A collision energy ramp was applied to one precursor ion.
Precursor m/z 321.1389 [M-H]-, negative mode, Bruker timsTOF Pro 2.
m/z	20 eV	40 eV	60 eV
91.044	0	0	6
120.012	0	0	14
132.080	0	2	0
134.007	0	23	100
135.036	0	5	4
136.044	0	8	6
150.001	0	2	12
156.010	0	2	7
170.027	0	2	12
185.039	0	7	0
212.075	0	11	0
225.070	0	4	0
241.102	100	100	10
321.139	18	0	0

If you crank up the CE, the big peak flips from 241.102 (C11H17N2O2S-) to 134.007 (C7H4NS-).
{"fragments": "241.102 C11H17N2O2S-; 212.075 C10H14NO2S-; 170.027 C7H8NO2S-; 150.001 C7H4NOS-; 134.007 C7H4NS-; 120.012 C3H6NO2S-", "formula": "C15H22N4O2S", "smiles": "n1cc[nH]c1CNCc1ccccc1S(=O)(=O)NC(C)(C)C", "name": "N-tert-butyl-2-({[(1H-imidazol-2-yl)methyl]amino}methyl)benzene-1-sulfonamide"}
